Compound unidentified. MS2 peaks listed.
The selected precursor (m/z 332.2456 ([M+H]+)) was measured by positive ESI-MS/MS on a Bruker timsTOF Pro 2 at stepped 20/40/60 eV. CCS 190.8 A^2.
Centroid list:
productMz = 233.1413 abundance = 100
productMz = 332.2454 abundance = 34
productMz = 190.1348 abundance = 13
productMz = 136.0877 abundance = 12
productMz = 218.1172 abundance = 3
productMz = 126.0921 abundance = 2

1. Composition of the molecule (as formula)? C18H29N5O
2. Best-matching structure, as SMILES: CCc1cc(N2CCC(NC(=O)N3CCCCC3C)CC2)ncn1
